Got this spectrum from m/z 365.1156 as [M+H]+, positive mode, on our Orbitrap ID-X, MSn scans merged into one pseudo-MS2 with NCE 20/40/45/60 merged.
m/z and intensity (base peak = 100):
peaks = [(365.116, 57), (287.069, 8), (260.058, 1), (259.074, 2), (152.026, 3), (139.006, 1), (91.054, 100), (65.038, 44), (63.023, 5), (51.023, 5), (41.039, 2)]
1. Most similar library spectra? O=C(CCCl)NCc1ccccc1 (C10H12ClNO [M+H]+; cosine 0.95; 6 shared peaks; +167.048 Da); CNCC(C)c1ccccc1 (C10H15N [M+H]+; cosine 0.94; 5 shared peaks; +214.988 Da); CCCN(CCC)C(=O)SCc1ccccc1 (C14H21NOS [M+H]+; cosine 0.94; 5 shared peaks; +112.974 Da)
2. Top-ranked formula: C20H17ClN4O
3. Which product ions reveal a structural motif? 91.054 = benzyl/tropylium
4. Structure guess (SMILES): Cc1nn(Cc2ccccc2)c(=O)c2nn(-c3ccc(Cl)cc3)c(C)c12
